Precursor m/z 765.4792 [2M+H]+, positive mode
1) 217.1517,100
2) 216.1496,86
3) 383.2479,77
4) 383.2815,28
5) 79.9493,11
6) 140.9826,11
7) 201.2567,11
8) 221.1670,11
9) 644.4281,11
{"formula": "C22H30N4O2", "fragments": "221.1670 C13H21N2O+, 216.1496 C13H18N3+", "name": "N-(1-{3-[(1H-1,3-benzodiazol-1-yl)methyl]piperidine-1-carbonyl}cyclohexyl)acetamide", "smiles": "CC(=O)NC1(C(=O)N2CCCC(Cn3cnc4ccccc43)C2)CCCCC1", "instrument": "Bruker timsTOF Pro 2", "collision_energy": "60 eV", "ccs": "278.3"}
